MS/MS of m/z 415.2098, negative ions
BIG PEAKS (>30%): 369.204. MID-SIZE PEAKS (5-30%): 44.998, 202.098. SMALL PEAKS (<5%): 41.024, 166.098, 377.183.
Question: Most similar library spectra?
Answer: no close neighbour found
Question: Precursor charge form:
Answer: [M+HCOO]-
Question: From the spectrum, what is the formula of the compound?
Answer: C19H26N6O2
Question: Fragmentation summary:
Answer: 369.204 C19H25N6O2-, 202.098 C11H12N3O-
Question: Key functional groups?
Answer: amide, lactam, pyrazole
Question: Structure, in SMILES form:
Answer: n1ccc(C2C(NC(=O)Cc3c(C)nn(C)c3C)CC(=O)N2C2CC2)n1C
Question: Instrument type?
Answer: Orbitrap ID-X
Question: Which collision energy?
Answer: NCE 20
